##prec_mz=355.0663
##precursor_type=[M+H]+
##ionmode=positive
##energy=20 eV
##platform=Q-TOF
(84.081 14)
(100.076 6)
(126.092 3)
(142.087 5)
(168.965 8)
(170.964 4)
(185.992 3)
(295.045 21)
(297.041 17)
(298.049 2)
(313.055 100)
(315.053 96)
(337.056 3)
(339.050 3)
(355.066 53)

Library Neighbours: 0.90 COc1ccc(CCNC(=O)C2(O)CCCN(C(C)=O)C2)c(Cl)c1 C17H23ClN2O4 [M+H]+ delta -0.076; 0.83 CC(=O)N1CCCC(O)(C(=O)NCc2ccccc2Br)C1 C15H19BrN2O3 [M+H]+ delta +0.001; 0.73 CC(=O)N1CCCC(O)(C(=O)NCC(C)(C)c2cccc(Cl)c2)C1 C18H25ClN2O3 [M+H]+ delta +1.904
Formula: C15H19BrN2O3
Fragments: 313.055 C13H18BrN2O2+, 295.045 C13H16BrN2O+, 84.081 C5H10N+
Neutral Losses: C2H2O (ketene) to 313.055
Smiles: CC(=O)N1CCCC(O)(C(=O)NCc2cccc(Br)c2)C1
